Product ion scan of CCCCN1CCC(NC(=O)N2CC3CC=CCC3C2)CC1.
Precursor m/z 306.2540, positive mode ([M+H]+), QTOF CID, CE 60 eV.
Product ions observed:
 m/z (Th)       int       Ion
   98.098       100   C6H12N+
   79.056        99     C6H7+
   91.055        84     C7H7+
  140.145        76   C9H18N+
   77.040        60     C6H5+
   84.082        50   C5H10N+
   93.071        37     C7H9+
  105.071        37     C8H9+
  107.087        33    C8H11+
  183.149        20 C10H19N2O+
   94.066        14    C6H8N+
  138.129        10   C9H16N+
   96.082         9   C6H10N+
   95.087         9    C7H11+
   86.097         9   C5H12N+
  122.097         8   C8H12N+
  124.112         7   C8H14N+
  150.093         6  C9H12NO+
   82.066         6    C5H8N+
  127.088         6 C6H11N2O+
